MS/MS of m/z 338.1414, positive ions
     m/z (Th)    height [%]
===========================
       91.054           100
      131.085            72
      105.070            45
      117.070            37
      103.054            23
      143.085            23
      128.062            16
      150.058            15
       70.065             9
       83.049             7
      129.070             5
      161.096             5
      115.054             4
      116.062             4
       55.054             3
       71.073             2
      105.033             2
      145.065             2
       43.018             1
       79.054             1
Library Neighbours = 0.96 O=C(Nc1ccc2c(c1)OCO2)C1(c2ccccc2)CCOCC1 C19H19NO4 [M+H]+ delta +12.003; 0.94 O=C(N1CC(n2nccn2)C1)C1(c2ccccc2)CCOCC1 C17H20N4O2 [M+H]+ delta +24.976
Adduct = [M+H]+
Formula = C17H23NO4S
Precursor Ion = C17H24NO4S+
Diagnostic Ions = 70.065 = pyrrolinium (proline/pyrrolidine immonium)
Smiles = CS(=O)(=O)C1CCN(C(=O)C2(c3ccccc3)CCOCC2)C1
Instrument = Orbitrap ID-X
Collision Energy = NCE 60%
